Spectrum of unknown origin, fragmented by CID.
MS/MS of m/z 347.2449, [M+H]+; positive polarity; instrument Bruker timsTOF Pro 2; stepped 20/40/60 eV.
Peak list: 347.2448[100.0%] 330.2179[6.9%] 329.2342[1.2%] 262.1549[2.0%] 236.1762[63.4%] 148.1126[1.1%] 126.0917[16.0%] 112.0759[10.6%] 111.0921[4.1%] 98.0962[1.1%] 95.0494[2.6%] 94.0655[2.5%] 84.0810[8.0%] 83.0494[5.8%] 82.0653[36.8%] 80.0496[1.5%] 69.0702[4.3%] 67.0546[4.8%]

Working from [M+H]+: M = 347.2449 - 1.0073 = 346.2376 Da.
Of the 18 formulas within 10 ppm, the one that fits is C19H30N4O2 (+2.2 ppm, RDBE 7).
Main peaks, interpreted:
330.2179 C19H28N3O2+, loss of ammonia (H3N)
236.1762 C13H22N3O+, loss of C6H9NO
126.0917 C7H12NO+, loss of C12H19N3O
112.0759 C6H10NO+, loss of C13H21N3O
84.0810 C5H10N+, loss of C14H21N3O2; tetrahydropyridinium (piperidine type)
83.0494 C5H7O+, loss of C14H24N4O
82.0653 C5H8N+, loss of C14H23N3O2
69.0702 C5H9+, loss of C14H22N4O2
67.0546 C5H7+, loss of C14H24N4O2
Putative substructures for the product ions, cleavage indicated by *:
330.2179 *C1CCCC1C(=O)N1CCC(Cc2nc(C3CCCC3)no2)CC1
236.1762 *N1CCC(Cc2nc(C3CCCC3)no2)CC1
126.0917 *CC1CCN(C(*)=O)CC1
112.0759 *C(=O)C1CCCC1N
Pretty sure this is n1c(C2CCCC2)noc1CC1CCN(C(=O)C2CCCC2N)CC1 - formula checks out as C19H30N4O2.
